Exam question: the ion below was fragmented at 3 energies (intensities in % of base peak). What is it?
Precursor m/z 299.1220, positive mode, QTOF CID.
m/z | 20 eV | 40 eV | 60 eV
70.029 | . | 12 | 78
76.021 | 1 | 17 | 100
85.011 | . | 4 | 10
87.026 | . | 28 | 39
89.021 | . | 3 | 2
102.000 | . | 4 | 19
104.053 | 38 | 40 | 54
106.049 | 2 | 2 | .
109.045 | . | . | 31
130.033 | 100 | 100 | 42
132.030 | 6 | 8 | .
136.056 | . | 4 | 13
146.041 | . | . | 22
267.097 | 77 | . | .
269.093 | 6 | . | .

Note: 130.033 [C5H8NOS+] is the top peak at low CE, replaced by 76.021 [C2H6NS+] once the energy is high.
ADDUCT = [M+H]+
FRAGMENTS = 267.097 C13H16FN2OS+; 146.041 C9H5FN+; 136.056 C8H7FN+; 130.033 C5H8NOS+; 109.045 C7H6F+; 104.053 C4H10NS+; 102.000 C3H4NOS+; 87.026 C4H7S+
FORMULA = C14H19FN2O2S
SMILES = COC(CNC(=O)N1CCSCC1)c1ccc(F)cc1
NAME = N-[2-(4-fluorophenyl)-2-methoxyethyl]thiomorpholine-4-carboxamide
